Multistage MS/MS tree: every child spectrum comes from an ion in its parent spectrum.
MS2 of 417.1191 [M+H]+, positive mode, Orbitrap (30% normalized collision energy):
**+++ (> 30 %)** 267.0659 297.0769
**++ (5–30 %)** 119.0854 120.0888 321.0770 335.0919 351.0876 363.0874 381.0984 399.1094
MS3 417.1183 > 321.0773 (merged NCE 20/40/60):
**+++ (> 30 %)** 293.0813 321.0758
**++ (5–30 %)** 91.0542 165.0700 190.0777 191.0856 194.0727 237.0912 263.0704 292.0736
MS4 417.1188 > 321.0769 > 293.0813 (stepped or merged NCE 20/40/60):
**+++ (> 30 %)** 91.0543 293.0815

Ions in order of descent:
C21H21O9+ -(C2H8O4)-> C19H13O5+ -(CO)-> C18H13O4+
FORMULA: C21H20O9
CLASS: Isoflavonoid C-glycosides
NP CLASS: Shikimates and Phenylpropanoids / Isoflavonoids / Isoflavones
SMILES: O=c1c(-c2ccc(O)cc2)coc2c(C3OC(CO)C(O)C(O)C3O)c(O)ccc12
NAME: Puerarin
REPORTED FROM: Pueraria montana, Pueraria tuberosa, Pueraria edulis, Pueraria calycina
